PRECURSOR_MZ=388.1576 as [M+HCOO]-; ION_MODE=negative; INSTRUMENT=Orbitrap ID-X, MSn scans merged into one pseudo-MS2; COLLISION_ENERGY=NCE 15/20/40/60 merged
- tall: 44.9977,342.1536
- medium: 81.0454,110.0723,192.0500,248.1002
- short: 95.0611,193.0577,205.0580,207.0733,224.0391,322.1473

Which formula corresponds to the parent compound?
C18H19F2N5
Write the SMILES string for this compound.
Cc1cn[nH]c1CNC1CCc2nc(-c3ccc(F)cc3F)cn2C1
